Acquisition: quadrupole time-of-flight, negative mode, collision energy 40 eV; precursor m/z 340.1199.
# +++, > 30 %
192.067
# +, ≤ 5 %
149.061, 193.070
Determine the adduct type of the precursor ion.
[M-H]-
Neutral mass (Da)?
341.1263
Formula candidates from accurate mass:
C16H20FNO6 (-0.8 ppm), C12H17ClFN9 (-2.3 ppm), C19H19NO5 (+2.5 ppm), C9H20FN7O4S (-2.9 ppm), C11H21ClF5N3O (-6.3 ppm); 57 CHNOPSFCl formulas within 10 ppm
State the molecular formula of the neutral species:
C19H19NO5
Candidate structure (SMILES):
O=C(NCC(C(=O)O)c1ccccc1)c1ccc2c(c1)OCCCO2
